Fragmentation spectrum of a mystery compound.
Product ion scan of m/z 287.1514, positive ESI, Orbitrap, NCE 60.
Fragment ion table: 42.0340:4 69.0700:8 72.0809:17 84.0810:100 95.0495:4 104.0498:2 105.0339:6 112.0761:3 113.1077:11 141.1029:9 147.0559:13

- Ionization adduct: [M+H]+
- Write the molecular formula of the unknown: C15H18N4O2
- Tentative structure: CC1(C)CNC(=O)C1NCc1nnc(-c2ccccc2)o1
